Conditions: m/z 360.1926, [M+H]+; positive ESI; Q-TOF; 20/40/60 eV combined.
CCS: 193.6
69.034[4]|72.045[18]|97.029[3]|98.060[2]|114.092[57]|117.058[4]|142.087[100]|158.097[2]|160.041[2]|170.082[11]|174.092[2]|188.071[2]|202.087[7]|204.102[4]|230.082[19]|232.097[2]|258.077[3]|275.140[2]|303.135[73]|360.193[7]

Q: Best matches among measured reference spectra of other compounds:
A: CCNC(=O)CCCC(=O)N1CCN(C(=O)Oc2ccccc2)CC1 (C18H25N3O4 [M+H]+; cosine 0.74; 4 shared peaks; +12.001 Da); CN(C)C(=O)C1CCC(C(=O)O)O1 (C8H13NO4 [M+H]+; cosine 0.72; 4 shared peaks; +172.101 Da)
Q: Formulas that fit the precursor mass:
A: C12H22F5N7 (-1.0 ppm), C19H25N3O4 (+2.3 ppm), C14H25F4N3O3 (+5.9 ppm); 49 CHNOPSFCl formulas within 10 ppm
Q: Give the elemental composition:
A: C19H25N3O4
Q: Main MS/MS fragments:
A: 303.135 C16H19N2O4+, 142.087 C7H12NO2+, 114.092 C6H12NO+
Q: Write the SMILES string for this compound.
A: C1(C(=O)N(C)C)CCC(C(=O)Nc2cc(C(=O)NC3CC3)ccc2C)O1
